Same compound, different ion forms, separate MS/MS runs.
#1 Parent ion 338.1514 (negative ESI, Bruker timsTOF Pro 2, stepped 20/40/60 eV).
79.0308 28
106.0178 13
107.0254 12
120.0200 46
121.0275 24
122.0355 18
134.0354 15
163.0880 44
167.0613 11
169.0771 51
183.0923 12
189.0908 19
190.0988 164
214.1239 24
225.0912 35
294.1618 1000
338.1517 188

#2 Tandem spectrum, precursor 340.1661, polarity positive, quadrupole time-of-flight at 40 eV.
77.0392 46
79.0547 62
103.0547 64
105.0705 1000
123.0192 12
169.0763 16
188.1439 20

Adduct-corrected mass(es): 339.1587 from 338.1514 as [M-H]-; 339.1588 from 340.1661 as [M+H]+.
Question: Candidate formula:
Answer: C19H21N3O3
Question: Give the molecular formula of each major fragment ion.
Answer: from the [M-H]- precursor, 294.1618 C18H20N3O-; 190.0988 C10H12N3O-; 120.0200 C5H2N3O-
Question: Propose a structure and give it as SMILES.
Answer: O=C(O)c1cnc(C(=O)N(CCc2ccccc2)C2CCCC2)cn1
